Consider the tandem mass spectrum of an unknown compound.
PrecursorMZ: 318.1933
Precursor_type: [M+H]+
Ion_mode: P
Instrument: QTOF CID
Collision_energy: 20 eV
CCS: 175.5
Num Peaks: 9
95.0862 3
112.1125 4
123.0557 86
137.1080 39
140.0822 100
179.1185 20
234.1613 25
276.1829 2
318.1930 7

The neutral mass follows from [M+H]+ as 318.1933 - 1.0073 = 317.1860 Da.
Taking C16H23N5O2 from the 15 candidates at 10 ppm (+2.7 ppm error, RDBE 8).
Fragment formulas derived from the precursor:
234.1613 C13H20N3O+, loss of C3H4N2O
179.1185 C10H15N2O+, loss of C6H9N3O
140.0822 C6H10N3O+, loss of C10H14N2O
137.1080 C8H13N2+, loss of C8H11N3O2
123.0557 C6H7N2O+, loss of C10H17N3O
Putative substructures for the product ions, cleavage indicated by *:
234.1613 *C1(NC(=O)c2n[nH]c(C)c2C)CCCCCC1
179.1185 *C1(c2noc(C)n2)CCCCCC1
140.0822 *NC(=O)c1n[nH]c(C)c1C
123.0557 *C(=O)c1n[nH]c(C)c1C
The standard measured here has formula C16H23N5O2 and structure Cc1nc(C2(NC(=O)c3n[nH]c(C)c3C)CCCCCC2)no1.
